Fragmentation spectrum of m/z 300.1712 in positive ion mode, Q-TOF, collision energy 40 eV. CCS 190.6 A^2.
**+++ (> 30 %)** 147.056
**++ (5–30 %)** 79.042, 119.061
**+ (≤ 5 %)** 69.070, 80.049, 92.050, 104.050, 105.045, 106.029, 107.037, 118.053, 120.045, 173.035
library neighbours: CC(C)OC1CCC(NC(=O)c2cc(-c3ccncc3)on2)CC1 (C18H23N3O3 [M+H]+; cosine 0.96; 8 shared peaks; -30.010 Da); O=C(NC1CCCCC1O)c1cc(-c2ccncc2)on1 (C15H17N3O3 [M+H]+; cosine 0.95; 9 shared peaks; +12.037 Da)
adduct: [M+H]+
neutral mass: 299.1634
candidate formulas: C9H23ClFN7O (+0.9 ppm), C17H21N3O2 (+1.8 ppm), C9H25N5O4S (+4.0 ppm); 23 CHNOPSFCl formulas within 10 ppm
formula: C17H21N3O2
fragments: 147.056 C8H7N2O+, 119.061 C7H7N2+, 92.050 C6H6N+, 80.049 C5H6N+, 79.042 C5H5N+
name: N-(4,4-dimethylcyclohexyl)-5-(pyridin-4-yl)-1,2-oxazole-3-carboxamide
smiles: c1c(C(=O)NC2CCC(C)(C)CC2)noc1-c1ccncc1
